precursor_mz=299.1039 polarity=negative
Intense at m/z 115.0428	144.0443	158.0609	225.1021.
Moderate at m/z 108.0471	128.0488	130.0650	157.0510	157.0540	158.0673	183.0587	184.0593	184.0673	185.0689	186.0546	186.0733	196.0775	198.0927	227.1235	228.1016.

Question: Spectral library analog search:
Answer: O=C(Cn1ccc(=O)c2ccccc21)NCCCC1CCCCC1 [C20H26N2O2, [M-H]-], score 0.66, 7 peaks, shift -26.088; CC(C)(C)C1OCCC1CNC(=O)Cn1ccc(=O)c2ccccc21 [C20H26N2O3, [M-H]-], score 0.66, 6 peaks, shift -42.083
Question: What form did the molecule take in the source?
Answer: [M-H]-
Question: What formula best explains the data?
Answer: C16H16N2O4
Question: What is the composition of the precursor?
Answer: C16H15N2O4-
Question: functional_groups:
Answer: carboxylic acid, amide, benzene ring, piperidine
Question: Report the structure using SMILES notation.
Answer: O=C(O)C1CCCCN1C(=O)c1cccc(-c2cnco2)c1
Question: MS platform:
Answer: Bruker timsTOF Pro 2
Question: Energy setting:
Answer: 60 eV
Question: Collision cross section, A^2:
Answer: 171.9
